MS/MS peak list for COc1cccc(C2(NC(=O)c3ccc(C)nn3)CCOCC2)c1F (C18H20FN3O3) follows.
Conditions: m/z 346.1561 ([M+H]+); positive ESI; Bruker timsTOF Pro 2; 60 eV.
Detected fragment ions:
mz,intensity
176.0636,19
149.0402,27
139.0559,100
138.0481,20
133.0454,26
121.0428,36
109.0458,45
95.0610,29
